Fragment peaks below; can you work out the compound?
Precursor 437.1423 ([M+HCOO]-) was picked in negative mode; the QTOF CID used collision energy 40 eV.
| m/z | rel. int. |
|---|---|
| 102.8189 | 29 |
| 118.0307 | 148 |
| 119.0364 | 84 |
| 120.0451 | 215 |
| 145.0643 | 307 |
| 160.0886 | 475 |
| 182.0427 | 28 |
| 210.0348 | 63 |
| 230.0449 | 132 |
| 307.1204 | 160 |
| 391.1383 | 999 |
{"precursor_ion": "C20H20F3N4O4-", "neutral_losses": "CH2O2 (formic acid from the adduct) to 391.1383", "formula": "C19H19F3N4O2", "rdbe": "11", "groups": "amide, benzene ring, pyridine, pyrazole, trifluoromethyl", "smiles": "Cc1nc2c(cc1C(=O)NCc1ccc(OCC(F)(F)F)cc1)c(C)nn2C", "name": "1,3,6-trimethyl-N-{[4-(2,2,2-trifluoroethoxy)phenyl]methyl}-1H-pyrazolo[3,4-b]pyridine-5-carboxamide"}
